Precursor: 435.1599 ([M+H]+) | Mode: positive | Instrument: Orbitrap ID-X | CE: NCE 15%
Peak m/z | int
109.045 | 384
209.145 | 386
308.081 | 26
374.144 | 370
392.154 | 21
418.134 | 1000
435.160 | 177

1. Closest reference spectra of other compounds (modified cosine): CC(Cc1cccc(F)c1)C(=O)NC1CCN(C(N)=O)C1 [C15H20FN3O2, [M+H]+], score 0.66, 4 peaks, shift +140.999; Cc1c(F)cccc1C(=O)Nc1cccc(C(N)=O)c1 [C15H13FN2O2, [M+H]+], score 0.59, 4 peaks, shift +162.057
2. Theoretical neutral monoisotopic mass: 434.1521
3. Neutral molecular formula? C21H24ClFN4O3
4. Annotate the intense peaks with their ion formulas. 418.134 C21H22ClFN3O3+, 374.144 C20H22ClFN3O+, 209.145 C12H18FN2+, 109.045 C7H6F+
5. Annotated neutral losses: H3N (ammonia) to 418.134
6. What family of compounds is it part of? Benzene and substituted derivatives / N-phenylureas
7. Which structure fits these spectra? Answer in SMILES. CC1CN(Cc2ccc(F)cc2)CCN1C(=O)COc1ccc(Cl)cc1NC(N)=O
